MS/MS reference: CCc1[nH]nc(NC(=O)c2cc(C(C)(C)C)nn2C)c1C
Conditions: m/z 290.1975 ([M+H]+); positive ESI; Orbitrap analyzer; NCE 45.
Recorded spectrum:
HIGH: [57.0699 [C4H9+]	83.0604 [C4H7N2+]	139.1232 [C8H15N2+]	152.0820 [C7H10N3O+]	165.1025 [C9H13N2O+]	216.1248 [C11H14N5+]	272.1876 [C15H22N5+]]
MID: [95.0605 [C5H7N2+]	124.0507 [C5H6N3O+]	134.0714 [C7H8N3+]]
LOW: [109.0398 [C5H5N2O+]	234.1355 [C11H16N5O+]]
